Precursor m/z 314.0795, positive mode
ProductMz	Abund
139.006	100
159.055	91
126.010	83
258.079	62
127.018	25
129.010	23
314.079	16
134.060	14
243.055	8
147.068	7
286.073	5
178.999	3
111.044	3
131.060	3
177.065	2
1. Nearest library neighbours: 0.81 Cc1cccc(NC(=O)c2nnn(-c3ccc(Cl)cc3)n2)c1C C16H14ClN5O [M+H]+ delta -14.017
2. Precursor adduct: [M+H]+
3. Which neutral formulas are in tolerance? C10H12ClF4N5 (+1.6 ppm), C12H18ClF2NO2S (+2.4 ppm), C15H12ClN5O (-2.6 ppm); 33 CHNOPSFCl formulas within 5 ppm
4. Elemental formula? C15H12ClN5O
5. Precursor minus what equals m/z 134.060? C7H5ClN4
6. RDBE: 12
7. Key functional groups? amide, benzene ring, aryl chloride
8. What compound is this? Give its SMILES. CN(C(=O)c1nnn(-c2ccc(Cl)cc2)n1)c1ccccc1
9. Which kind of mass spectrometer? Orbitrap ID-X
10. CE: NCE 15
